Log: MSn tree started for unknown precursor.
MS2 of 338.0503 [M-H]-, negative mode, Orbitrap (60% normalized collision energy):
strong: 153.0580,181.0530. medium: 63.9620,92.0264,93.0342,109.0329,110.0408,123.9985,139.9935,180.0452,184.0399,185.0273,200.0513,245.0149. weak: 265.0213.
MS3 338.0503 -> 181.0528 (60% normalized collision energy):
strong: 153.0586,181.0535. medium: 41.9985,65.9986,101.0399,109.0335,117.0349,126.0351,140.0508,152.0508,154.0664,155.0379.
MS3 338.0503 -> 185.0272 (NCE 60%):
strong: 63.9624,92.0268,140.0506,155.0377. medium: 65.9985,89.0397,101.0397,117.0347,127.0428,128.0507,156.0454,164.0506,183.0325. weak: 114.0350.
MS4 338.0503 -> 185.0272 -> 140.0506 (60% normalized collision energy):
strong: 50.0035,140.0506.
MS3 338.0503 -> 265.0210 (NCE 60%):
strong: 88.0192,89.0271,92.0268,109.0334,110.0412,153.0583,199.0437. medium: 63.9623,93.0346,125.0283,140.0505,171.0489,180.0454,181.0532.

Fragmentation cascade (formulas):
C15H13FNO5S- -(C7H4FNO2)-> C8H9O3S-
C15H13FNO5S- -(C3H5O2)-> C12H8FNO3S-
Question: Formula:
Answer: C15H14FNO5S
Question: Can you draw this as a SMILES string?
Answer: C(=O)(O)c1ccc(NS(=O)(=O)c2cccc(OCC)c2)c(F)c1
